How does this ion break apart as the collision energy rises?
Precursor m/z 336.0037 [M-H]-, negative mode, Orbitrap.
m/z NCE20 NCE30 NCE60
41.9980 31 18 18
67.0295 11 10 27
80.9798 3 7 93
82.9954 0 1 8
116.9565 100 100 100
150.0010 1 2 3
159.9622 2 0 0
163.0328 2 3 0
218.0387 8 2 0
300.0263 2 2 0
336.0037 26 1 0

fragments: 116.9565 C4H2ClS-; 80.9798 C4HS-; 67.0295 C3H3N2-; 41.9980 CNO-
formula: C14H12ClN3OS2
smiles: O=C(NCC(c1cccs1)n1cccn1)c1ccc(Cl)s1
